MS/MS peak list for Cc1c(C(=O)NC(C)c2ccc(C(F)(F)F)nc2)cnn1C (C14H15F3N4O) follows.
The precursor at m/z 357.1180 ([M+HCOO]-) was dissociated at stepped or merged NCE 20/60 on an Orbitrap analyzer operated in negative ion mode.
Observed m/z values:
44.9977: I = 67
95.0611: I = 4 = C5H7N2-
146.0221: I = 23 = C6H3F3N-
311.1116: I = 100 = C14H14F3N4O-
